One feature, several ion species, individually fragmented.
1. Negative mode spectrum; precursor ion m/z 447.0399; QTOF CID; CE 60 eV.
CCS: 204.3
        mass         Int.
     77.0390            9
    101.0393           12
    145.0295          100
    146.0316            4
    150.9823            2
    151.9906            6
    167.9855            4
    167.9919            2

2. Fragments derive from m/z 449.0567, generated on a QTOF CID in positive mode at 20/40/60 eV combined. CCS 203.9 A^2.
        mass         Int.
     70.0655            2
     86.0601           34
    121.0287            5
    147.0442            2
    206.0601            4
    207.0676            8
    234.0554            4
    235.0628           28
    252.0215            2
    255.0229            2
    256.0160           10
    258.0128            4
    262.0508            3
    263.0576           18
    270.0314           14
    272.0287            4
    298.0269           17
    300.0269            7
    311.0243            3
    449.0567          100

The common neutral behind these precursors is 448.0472 from 447.0399 as [M-H]-, 448.0494 from 449.0567 as [M+H]+.
formula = C20H17ClN2O6S
fragments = from the [M+H]+ precursor, 298.0269 C16H9ClNO3+; 270.0314 C15H9ClNO2+; 234.0554 C15H8NO2+; 86.0601 C4H8NO+
smiles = O=C(Nc1cc(S(=O)(=O)N2CCOCC2)ccc1Cl)c1cc(=O)c2ccccc2o1
